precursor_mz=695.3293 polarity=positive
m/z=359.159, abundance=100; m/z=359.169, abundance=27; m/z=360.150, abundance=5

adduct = [2M+Na]+
neutral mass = 336.1699
formula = C18H20N6O
rdbe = 12
instrument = Bruker timsTOF Pro 2
collision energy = 40 eV
ccs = 263.3
